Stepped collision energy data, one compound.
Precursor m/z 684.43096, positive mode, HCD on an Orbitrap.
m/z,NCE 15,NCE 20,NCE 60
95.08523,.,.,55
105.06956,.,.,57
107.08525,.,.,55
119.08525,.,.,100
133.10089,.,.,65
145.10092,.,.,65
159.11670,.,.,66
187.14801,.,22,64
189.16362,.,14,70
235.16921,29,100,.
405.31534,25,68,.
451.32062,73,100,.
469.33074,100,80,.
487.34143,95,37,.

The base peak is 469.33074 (C30H45O4+) when the collision energy is low and 119.08525 (C9H11+) when it is high.
{"adduct": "[M+NH4]+", "fragments": "487.34143 C30H47O5+; 469.33074 C30H45O4+; 451.32062 C30H43O3+; 405.31534 C29H41O+; 235.16921 C15H23O2+; 189.16362 C14H21+; 187.14801 C14H19+; 159.11670 C12H15+", "formula": "C36H58O11", "class": "Lipids and lipid-like molecules > Prenol lipids > Terpene glycosides", "smiles": "CC1(C)CCC2(C(=O)O)CCC3(C)C(=CCC4C5(C)CC(O)C(OC6OC(CO)C(O)C(O)C6O)C(C)(CO)C5C(O)CC43C)C2C1", "name": "3-(Hexopyranosyloxy)-2,6,23-trihydroxyolean-12-en-28-oic acid", "main_family": "Sapotaceae"}
